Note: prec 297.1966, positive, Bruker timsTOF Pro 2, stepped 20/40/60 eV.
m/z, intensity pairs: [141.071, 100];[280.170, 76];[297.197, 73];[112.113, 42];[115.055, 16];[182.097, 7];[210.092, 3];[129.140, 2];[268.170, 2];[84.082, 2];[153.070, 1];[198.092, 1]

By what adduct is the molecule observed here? [M+H]+. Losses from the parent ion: H3N (ammonia) to 280.170. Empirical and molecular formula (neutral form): C19H24N2O. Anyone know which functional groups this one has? amide; primary amine; benzene ring; piperidine. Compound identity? 1-[3-(1-aminoethyl)piperidin-1-yl]-2-(naphthalen-1-yl)ethan-1-one. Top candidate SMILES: CC(N)C1CCCN(C(=O)Cc2cccc3ccccc23)C1.
